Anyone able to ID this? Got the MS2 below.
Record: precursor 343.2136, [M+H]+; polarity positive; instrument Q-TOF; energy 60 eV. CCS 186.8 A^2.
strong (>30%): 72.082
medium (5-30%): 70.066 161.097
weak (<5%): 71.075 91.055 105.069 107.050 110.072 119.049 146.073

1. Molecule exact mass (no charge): 342.2056
2. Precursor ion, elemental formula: C19H27N4O2+
3. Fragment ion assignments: 161.097 C11H13O+; 72.082 C4H10N+; 70.066 C4H8N+
4. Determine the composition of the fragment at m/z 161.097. C11H13O+
5. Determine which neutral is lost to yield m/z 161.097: C8H14N4O
6. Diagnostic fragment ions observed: 91.055 = benzyl/tropylium
7. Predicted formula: C19H26N4O2
8. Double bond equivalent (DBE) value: 9
9. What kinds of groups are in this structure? amide, tertiary amine, benzene ring, pyrazole
10. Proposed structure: CN(C)CCn1ccc(NC(=O)C2CC(C)(C)Oc3ccccc32)n1
11. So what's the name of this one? N-{1-[2-(dimethylamino)ethyl]-1H-pyrazol-3-yl}-2,2-dimethyl-3,4-dihydro-2H-1-benzopyran-4-carboxamide
